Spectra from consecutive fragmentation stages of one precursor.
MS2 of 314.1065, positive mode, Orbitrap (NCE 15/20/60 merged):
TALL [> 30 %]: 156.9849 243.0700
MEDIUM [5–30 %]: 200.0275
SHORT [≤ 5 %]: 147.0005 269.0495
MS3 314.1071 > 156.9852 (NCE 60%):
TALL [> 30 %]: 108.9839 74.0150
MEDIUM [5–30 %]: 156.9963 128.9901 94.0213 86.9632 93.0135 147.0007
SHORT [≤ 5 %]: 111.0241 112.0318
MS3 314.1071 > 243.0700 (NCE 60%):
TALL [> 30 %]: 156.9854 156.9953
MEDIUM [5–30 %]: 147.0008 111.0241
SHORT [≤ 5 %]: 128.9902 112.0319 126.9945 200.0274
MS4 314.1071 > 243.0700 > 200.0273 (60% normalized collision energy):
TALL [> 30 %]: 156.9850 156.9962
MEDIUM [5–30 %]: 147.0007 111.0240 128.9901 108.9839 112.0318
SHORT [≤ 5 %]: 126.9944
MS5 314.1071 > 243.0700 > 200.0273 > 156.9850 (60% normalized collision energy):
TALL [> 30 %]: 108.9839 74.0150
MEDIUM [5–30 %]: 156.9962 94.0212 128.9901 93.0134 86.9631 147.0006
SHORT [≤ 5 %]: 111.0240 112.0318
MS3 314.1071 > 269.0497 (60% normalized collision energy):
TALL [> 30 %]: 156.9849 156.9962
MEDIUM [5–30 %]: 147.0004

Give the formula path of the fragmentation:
C14H18ClFN3O2+ -(C7H15N3O)-> C7H3ClFO+
C14H18ClFN3O2+ -(C3H5NO)-> C11H13ClFN2O+ -(C2H5N)-> C9H8ClFNO+ -(C2H5N)-> C7H3ClFO+
C14H18ClFN3O2+ -(C2H7N)-> C12H11ClFN2O2+
Adduct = [M+H]+
Formula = C14H17ClFN3O2
Smiles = CCNC(=O)N1CCN(C(=O)c2cc(Cl)ccc2F)CC1
